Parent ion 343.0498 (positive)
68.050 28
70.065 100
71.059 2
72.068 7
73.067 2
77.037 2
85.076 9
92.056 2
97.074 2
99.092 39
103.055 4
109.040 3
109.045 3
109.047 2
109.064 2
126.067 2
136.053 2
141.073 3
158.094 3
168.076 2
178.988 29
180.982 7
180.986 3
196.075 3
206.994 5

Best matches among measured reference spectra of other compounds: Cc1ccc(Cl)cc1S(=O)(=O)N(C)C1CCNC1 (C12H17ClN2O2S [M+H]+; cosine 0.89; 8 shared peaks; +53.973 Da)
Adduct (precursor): [M+H]+
Molecular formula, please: C12H14ClF3N2O2S
Any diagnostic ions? 77.037 = phenyl, 70.065 = pyrrolinium (proline/pyrrolidine immonium)
Can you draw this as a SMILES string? O=S(=O)(c1ccc(Cl)c(C(F)(F)F)c1)N(C)C1CCNC1
What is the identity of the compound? 4-chloro-N-methyl-N-(pyrrolidin-3-yl)-3-(trifluoromethyl)benzene-1-sulfonamide
Instrument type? Bruker timsTOF Pro 2
Which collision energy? 60 eV
Collision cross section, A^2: 173.0
